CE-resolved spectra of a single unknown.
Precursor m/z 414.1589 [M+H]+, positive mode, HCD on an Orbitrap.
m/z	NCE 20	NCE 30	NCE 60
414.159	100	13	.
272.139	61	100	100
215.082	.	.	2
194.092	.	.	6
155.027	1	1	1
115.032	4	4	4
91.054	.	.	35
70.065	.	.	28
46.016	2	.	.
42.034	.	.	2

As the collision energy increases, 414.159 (C20H24N5O3S+) gives way to 272.139 (C15H18N3O2+) as the dominant ion.
Fragments	272.139 C15H18N3O2+; 91.054 C7H7+; 70.065 C4H8N+
Formula	C20H23N5O3S
Smiles	Cc1csc(NC(=O)CN2CCC3(CC2)NC(=O)N(Cc2ccccc2)C3=O)n1
